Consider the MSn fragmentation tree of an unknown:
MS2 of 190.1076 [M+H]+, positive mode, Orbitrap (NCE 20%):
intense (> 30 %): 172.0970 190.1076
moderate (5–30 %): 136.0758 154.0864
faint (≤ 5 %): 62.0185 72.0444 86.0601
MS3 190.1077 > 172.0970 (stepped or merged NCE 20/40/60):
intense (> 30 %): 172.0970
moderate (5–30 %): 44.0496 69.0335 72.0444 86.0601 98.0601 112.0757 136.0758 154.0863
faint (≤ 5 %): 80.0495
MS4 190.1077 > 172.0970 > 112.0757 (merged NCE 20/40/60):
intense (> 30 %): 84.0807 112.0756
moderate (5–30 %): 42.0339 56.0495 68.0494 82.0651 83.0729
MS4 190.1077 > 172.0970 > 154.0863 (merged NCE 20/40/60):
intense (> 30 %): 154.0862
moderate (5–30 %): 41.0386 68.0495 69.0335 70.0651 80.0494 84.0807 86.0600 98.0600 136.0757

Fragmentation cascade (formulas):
C8H16NO4+ -(H2O)-> C8H14NO3+ -(C2H4O2)-> C6H10NO+
C8H16NO4+ -(H2O)-> C8H14NO3+ -(H2O)-> C8H12NO2+
{"formula": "C8H15NO4", "class": "Indolizidines", "np_class": "Alkaloids; Lysine alkaloids; Indolizidine alkaloids", "smiles": "OC1C(O)C(O)CN2CCC(O)C12", "name": "castanospermine", "main_genus": "Castanospermum"}
